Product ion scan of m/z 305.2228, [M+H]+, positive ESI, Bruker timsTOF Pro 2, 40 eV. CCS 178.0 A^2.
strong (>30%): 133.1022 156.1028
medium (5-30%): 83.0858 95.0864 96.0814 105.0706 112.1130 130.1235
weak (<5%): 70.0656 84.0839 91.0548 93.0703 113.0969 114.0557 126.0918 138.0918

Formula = C18H28N2O2
Groups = alcohol, urea, benzene ring, piperidine
Smiles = Cc1cc(C)c(CNC(=O)N2CCC(C)(CO)CC2)c(C)c1
Name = 4-(hydroxymethyl)-4-methyl-N-[(2,4,6-trimethylphenyl)methyl]piperidine-1-carboxamide
